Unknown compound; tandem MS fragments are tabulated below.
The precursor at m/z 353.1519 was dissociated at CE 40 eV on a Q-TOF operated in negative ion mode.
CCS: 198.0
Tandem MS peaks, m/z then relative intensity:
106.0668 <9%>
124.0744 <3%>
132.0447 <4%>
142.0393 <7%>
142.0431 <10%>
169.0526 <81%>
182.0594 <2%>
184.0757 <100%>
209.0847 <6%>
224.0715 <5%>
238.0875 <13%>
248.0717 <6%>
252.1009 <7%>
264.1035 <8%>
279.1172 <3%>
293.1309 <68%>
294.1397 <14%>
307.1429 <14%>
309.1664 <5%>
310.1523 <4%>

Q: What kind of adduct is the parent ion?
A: [M-H]-
Q: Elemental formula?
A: C20H22N2O4
Q: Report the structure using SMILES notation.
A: C1CN(C(=O)c2cncc(-c3ccc(OC)cc3)c2)C(C)CC1C(=O)O
